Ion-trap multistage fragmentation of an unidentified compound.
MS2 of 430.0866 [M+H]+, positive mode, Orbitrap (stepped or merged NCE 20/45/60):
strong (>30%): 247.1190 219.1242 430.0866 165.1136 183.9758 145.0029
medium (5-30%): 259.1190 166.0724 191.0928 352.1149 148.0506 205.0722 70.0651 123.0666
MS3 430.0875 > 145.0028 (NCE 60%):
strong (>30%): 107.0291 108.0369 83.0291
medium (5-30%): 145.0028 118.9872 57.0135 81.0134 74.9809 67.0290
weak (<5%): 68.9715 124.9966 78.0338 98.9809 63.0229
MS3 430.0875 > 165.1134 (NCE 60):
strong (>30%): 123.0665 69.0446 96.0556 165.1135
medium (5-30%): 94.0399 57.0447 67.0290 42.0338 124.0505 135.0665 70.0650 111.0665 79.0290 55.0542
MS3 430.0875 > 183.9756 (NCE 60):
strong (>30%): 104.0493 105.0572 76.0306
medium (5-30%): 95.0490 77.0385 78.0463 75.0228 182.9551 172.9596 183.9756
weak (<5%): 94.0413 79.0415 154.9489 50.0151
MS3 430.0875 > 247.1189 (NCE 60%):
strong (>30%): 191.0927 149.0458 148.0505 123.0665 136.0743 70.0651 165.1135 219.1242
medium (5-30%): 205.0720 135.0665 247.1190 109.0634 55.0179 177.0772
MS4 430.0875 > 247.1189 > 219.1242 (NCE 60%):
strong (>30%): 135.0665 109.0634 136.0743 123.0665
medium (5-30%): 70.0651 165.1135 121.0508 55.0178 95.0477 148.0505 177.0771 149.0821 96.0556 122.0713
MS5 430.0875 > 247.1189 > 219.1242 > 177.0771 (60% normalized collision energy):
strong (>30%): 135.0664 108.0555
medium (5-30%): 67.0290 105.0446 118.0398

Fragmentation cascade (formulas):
C19H21BrN5O2+ -(C11H8BrNO2)-> C8H13N4+
C19H21BrN5O2+ -(C12H14N4O2)-> C7H7BrN+
C19H21BrN5O2+ -(C7H6BrN)-> C12H15N4O2+ -(CO)-> C11H15N4O+ -(C3H6)-> C8H9N4O+
Question: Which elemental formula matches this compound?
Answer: C19H20BrN5O2
Question: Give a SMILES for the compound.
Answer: O=C(Nc1cncnc1N1CCCC1)C1CC(=O)N(c2cccc(Br)c2)C1
